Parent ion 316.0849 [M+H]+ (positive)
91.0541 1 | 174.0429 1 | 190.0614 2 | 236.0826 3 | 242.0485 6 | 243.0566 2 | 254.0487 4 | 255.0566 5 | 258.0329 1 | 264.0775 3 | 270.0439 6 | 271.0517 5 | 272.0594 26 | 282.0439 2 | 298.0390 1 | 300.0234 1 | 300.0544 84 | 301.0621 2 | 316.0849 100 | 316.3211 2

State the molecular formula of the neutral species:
C16H14ClN3O2
Fragment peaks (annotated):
300.0544 C15H11ClN3O2+; 272.0594 C14H11ClN3O+; 270.0439 C14H9ClN3O+; 254.0487 C14H9ClN3+; 242.0485 C13H9ClN3+
Chemical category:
Organoheterocyclic compounds > Diazanaphthalenes > Benzodiazines
Translate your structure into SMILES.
COc1cc2ncnc(Nc3cccc(Cl)c3)c2cc1OC
Compound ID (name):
Tyrphostin
Which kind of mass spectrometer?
Orbitrap ID-X
Energy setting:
merged NCE 20/60
